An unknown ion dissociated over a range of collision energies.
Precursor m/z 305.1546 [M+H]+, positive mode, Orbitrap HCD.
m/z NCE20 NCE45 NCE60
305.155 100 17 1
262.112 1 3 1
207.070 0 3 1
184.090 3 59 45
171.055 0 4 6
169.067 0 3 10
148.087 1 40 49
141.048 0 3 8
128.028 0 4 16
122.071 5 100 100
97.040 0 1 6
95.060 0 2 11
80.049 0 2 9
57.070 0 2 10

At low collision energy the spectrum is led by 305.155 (C14H21N6S+); at high energy, 122.071 (C6H8N3+) takes over.
Q: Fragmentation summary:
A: 184.090 C8H14N3S+; 148.087 C8H10N3+; 128.028 C4H6N3S+; 122.071 C6H8N3+
Q: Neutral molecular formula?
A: C14H20N6S
Q: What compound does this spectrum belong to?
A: 2-[4-(5-tert-butyl-1,3,4-thiadiazol-2-yl)piperazin-1-yl]pyrimidine
Q: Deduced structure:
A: CC(C)(C)c1nnc(N2CCN(c3ncccn3)CC2)s1
